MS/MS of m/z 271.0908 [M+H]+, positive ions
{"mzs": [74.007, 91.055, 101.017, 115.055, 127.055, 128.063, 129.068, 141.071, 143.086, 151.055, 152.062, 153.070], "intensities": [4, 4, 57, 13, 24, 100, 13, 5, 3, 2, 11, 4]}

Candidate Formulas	C15H14N2OS (+3.1 ppm), C12H12F2N2O3 (+7.1 ppm), C11H20ClFO2S (-7.9 ppm), C7H11ClN10 (-7.9 ppm), C17H15ClO (+8.8 ppm); 29 CHNOPSFCl formulas within 10 ppm
Formula	C15H14N2OS
Fragments	152.062 C12H8+, 141.071 C11H9+, 128.063 C10H8+, 127.055 C10H7+, 115.055 C9H7+, 101.017 C3H5N2S+, 91.055 C7H7+
Diagnostic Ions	91.055 = benzyl/tropylium
Groups	amide; benzene ring; thiazole
Smiles	O=C(Nc1nccs1)C1CC12CCc1ccccc12
Instrument	Bruker timsTOF Pro 2
Collision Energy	60 eV
